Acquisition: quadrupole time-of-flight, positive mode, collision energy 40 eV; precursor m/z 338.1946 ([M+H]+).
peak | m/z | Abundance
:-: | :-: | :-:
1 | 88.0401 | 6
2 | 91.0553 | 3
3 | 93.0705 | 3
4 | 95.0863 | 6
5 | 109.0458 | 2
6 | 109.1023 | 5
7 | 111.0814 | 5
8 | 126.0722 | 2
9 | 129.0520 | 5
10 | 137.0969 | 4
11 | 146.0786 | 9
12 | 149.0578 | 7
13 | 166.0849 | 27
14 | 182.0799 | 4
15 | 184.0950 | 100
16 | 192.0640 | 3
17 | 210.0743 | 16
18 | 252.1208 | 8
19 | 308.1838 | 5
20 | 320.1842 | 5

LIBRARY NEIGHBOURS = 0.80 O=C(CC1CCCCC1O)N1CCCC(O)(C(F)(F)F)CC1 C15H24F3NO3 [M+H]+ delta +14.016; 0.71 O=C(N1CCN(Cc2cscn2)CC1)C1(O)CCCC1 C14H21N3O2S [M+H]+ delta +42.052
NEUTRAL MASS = 337.1865
FORMULA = C16H26F3NO3
GROUPS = amide; alcohol; trifluoromethyl
SMILES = O=C(CCCC1CCOCC1)N1CCCC(O)(C(F)(F)F)CC1
